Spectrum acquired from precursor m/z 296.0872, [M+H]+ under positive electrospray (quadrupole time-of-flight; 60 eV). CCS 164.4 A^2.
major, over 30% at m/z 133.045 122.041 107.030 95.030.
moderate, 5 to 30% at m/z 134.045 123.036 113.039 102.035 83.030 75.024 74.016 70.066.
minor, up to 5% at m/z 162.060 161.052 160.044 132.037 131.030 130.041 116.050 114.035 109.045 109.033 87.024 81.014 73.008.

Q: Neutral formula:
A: C13H14FN3O2S
Q: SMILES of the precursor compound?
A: O=S(=O)(c1cnn(-c2ccccc2F)c1)N1CCCC1
